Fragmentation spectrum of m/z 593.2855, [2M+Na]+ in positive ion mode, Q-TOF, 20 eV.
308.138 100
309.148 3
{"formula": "C16H19N3O2", "precursor_ion": "C32H38N6NaO4+", "fragments": "308.138 C16H19N3NaO2+", "rdbe": "9"}
